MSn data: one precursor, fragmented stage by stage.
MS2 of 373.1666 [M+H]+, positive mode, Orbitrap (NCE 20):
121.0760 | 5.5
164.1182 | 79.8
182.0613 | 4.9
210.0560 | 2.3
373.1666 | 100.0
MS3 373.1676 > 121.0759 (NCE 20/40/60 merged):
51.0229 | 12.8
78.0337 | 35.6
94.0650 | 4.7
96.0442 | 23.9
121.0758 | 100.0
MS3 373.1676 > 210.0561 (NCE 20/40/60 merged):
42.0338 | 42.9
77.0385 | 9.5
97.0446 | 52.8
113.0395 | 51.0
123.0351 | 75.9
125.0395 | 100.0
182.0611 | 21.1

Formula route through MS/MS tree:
C19H22FN4O3+ -(C12H13FN2O3)-> C7H9N2+
C19H22FN4O3+ -(C9H13N3)-> C10H9FNO3+
1. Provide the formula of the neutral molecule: C19H21FN4O3
2. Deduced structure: O=C(COc1ccc(F)cc1)NCC(=O)N1CCN(c2ccccn2)CC1
3. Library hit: 2-(4-FLUOROPHENOXY)-N-{2-OXO-2-[4-(PYRIDIN-2-YL)PIPERAZIN-1-YL]ETHYL}ACETAMIDE
